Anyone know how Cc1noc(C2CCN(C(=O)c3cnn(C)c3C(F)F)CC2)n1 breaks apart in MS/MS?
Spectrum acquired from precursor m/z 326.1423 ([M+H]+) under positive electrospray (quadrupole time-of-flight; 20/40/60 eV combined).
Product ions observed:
**+++ > 30 %** 159.0369
**++ 5–30 %** 141.0461 / 306.1365 / 326.1428
**+ ≤ 5 %** 109.0401 / 119.0246 / 131.0422 / 139.0306
CCS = 173.6
